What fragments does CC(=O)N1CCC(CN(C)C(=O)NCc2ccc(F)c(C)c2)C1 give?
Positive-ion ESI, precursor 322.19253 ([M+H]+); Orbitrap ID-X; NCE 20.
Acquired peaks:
322.19345 = 5, 157.13361 = 100, 141.10226 = 5, 123.06043 = 23
